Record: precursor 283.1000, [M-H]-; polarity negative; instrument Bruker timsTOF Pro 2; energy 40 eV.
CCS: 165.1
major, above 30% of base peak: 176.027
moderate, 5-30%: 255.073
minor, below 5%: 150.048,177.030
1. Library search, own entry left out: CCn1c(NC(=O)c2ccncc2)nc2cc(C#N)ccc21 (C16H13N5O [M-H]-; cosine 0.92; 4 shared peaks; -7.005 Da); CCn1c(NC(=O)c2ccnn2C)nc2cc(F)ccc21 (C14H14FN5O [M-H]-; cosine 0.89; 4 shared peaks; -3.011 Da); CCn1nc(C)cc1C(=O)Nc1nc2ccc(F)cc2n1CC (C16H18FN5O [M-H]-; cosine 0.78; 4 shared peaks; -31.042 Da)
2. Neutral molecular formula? C15H13FN4O
3. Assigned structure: CCn1c(NC(=O)c2ccncc2)nc2cc(F)ccc21
